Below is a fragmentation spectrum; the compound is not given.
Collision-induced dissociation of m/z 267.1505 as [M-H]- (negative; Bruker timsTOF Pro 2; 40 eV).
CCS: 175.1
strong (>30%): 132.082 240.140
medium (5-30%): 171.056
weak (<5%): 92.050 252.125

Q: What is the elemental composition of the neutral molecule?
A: C17H20N2O
Q: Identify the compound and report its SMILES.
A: C(C)(C)(C#N)c1ccc(NC(=O)C2CC=CCC2)cc1
